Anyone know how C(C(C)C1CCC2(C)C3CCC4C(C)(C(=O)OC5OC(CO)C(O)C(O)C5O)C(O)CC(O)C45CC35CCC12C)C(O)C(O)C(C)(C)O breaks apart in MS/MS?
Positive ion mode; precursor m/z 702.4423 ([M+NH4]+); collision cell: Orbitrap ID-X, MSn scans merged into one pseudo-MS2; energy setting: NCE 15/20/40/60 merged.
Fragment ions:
93.0697	16 [C7H9+]
105.0697	25 [C8H9+]
107.0853	22 [C8H11+]
119.0854	17 [C9H11+]
121.1010	18 [C9H13+]
131.0854	16 [C10H11+]
145.1012	18 [C11H13+]
159.1169	19 [C12H15+]
180.0870	19
379.2637	19 [C26H35O2+]
397.2742	83 [C26H37O3+]
415.2848	100 [C26H39O4+]
